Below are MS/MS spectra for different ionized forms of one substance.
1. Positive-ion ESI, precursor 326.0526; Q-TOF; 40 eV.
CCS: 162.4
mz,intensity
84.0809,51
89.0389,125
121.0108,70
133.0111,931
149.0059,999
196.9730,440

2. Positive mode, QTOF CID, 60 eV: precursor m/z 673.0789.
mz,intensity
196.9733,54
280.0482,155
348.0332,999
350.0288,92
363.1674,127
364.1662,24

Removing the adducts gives 325.0453 from 326.0526 as [M+H]+; 325.0448 from 673.0789 as [2M+Na]+.
So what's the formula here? C14H15NO4S2. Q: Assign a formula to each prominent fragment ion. from the [M+H]+ precursor, 196.9730 C8H5O2S2+, 133.0111 C8H5S+, 84.0809 C5H10N+. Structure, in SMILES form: CC1CCC(C(=O)O)N1S(=O)(=O)c1csc2ccccc12.
